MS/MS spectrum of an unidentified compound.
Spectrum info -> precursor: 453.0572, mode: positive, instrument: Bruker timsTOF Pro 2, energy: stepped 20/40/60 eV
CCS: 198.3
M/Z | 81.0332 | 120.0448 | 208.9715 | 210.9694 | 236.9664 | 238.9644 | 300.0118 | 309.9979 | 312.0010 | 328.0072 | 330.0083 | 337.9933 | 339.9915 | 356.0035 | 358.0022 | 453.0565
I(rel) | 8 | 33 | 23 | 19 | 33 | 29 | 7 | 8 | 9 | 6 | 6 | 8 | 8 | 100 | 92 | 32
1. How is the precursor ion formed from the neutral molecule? [M+H]+
2. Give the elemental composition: C21H17BrN4O3
3. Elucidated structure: O=C(NCc1ccco1)c1ccccc1NCc1cc(=O)n2cc(Br)ccc2n1
